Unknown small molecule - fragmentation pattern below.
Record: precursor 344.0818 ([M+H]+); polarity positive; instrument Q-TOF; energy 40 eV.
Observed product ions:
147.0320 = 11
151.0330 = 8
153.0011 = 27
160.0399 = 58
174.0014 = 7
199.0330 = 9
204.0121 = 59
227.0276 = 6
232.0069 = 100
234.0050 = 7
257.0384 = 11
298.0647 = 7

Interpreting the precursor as [M+H]+ gives M = 344.0818 - 1.0073, i.e. 343.0745 Da.
Mass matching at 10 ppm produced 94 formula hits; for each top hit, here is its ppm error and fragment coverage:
C12H14FN5O4S -1.5 ppm, 96%
C15H13N5O3S +1.8 ppm, 100%
C10H8F3N9O2 -2.3 ppm, 95%
C13H18N3O4PS -3.0 ppm, 94%
C11H12F2N7O2P -3.8 ppm, 96%
Fragment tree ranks C15H13N5O3S first (+1.8 ppm, RDBE 12).
Assigned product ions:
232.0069 C11H6NO3S+, loss of C4H8N4
204.0121 C10H6NO2S+, loss of C5H8N4O
174.0014 C9H4NOS+, loss of C6H10N4O2
Observed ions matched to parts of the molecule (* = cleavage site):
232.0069 *C(=O)c1csc(-c2ccc3c(c2)OCO3)n1
204.0121 *c1csc(-c2ccc3c(c2)OCO3)n1
Our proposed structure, Cc1c(NC(=O)c2csc(-c3ccc4c(c3)OCO4)n2)nnn1C, matches the formula C15H13N5O3S.
